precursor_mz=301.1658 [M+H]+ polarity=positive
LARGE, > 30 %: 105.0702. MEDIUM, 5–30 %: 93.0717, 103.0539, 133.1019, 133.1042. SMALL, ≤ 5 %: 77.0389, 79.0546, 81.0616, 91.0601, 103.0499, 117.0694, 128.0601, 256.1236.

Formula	C16H20N4O2
Precursor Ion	C16H21N4O2+
Diagnostic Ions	77.0389 = phenyl
Rdbe	9
Smiles	Cc1ccc(C(C)(C)C(=O)NCC(=O)Nc2cn[nH]c2)cc1
Instrument	Bruker timsTOF Pro 2
Collision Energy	60 eV
Ccs	177.4
